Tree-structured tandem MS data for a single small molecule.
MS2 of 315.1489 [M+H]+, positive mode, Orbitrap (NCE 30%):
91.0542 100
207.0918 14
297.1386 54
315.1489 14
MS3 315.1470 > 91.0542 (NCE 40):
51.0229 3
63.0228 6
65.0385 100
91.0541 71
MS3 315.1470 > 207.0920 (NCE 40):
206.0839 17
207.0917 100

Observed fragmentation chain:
C21H19N2O+ -(C14H12N2O)-> C7H7+
C21H19N2O+ -(C7H8O)-> C14H11N2+
FORMULA	C21H18N2O
SMILES	OC(c1ccccc1)c1nc2ccccc2n1Cc1ccccc1
